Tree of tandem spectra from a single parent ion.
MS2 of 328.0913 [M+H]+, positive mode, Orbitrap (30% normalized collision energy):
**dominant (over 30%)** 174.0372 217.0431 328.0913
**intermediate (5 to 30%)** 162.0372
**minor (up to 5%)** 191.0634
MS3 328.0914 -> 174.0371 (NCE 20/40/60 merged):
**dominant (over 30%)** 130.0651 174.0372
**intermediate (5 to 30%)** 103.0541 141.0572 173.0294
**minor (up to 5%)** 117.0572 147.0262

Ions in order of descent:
C17H15FN3OS+ -(C7H7FN2O)-> C10H8NS+
Best-fit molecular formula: C17H14FN3OS
Structure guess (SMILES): O=C(NCc1cccnc1-c1cccs1)Nc1ccccc1F
